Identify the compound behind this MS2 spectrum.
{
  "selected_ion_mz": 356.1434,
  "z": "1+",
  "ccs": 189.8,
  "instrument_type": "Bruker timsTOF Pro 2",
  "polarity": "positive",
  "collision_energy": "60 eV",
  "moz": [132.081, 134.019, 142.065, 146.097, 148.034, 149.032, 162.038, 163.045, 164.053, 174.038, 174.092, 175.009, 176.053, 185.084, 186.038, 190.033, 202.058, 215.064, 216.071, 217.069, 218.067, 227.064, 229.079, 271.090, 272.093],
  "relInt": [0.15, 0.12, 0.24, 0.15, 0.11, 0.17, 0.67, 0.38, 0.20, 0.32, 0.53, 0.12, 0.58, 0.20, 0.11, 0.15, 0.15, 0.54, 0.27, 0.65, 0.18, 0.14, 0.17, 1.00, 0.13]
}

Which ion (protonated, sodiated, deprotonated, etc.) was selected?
[M+H]+
So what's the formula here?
C19H21N3O2S
Putative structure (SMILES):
CN1C(=O)CCc2cc(-c3csc(CCN4CCCC4=O)n3)ccc21
